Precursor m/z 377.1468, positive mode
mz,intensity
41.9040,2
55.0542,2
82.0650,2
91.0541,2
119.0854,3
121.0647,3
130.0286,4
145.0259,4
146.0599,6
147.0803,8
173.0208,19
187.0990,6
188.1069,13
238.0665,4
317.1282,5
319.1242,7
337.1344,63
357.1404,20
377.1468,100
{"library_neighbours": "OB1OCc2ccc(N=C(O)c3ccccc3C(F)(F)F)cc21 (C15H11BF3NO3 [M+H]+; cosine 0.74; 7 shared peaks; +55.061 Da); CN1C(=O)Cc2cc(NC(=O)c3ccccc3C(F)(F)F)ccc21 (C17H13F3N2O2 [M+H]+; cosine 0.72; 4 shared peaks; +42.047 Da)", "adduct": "[M+H]+", "formula": "C20H19F3N2O2", "fragments": "357.1404 C20H19F2N2O2+; 337.1344 C20H18FN2O2+; 319.1242 C20H16FN2O+; 317.1282 C20H17N2O2+; 188.1069 C12H14NO+; 187.0990 C12H13NO+; 173.0208 C8H4F3O+; 146.0599 C9H8NO+", "smiles": "C(F)(F)(F)c1ccccc1C(=O)Nc1ccc(N2CCCCC2=O)c(C)c1", "instrument": "Orbitrap ID-X", "collision_energy": "NCE 20/45/60 merged"}
